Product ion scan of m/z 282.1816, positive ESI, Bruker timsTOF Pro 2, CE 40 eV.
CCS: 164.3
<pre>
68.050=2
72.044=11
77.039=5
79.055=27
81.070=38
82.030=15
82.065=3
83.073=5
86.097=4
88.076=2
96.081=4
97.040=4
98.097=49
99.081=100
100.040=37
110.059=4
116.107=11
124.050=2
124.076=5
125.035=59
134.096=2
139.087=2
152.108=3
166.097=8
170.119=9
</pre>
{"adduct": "[M+H]+", "formula": "C14H23N3O3", "precursor_ion": "C14H24N3O3+", "fragments": "125.035 C5H5N2O2+; 99.081 C6H11O+; 98.097 C6H12N+; 81.070 C6H9+; 79.055 C6H7+", "groups": "amide", "smiles": "CC(C)c1noc(CCC(=O)NC2(C)CCOC2C)n1"}
